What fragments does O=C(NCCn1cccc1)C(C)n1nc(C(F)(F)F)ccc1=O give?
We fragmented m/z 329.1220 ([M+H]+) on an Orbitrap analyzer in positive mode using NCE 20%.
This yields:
Strong [> 30 %] at m/z 191.043 [C7H6F3N2O+] 219.038 [C8H6F3N2O2+].
Medium [5–30 %] at m/z 165.027 [C5H4F3N2O+] 311.111 [C14H14F3N4O+].
Weak [≤ 5 %] at m/z 111.092 [C6H11N2+] 262.080 [C10H11F3N3O2+] 329.121 [C14H16F3N4O2+].
